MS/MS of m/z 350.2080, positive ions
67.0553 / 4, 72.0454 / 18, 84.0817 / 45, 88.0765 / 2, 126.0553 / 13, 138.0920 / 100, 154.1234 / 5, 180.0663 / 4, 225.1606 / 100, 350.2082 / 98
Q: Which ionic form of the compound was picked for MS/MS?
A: [M+H]+
Q: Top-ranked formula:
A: C18H27N3O4
Q: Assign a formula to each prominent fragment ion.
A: 225.1606 C12H21N2O2+; 138.0920 C8H12NO+; 84.0817 C5H10N+
Q: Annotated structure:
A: Cc1cc(O)cc(=O)n1CCC(=O)NC1CCCC1N1CCC(O)C1
Q: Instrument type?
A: Bruker timsTOF Pro 2
Q: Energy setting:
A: stepped 20/40/60 eV
Q: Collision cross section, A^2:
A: 178.7
